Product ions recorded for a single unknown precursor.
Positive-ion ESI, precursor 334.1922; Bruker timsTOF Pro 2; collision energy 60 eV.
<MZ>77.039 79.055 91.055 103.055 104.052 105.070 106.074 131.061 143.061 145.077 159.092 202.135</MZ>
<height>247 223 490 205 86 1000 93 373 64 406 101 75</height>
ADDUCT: [M+H]+
FORMULA: C21H23N3O
NAME: 4-[4-(3-phenylpropanoyl)-1,4-diazepan-1-yl]benzonitrile
SMILES: C(=O)(CCc1ccccc1)N1CCCN(c2ccc(C#N)cc2)CC1
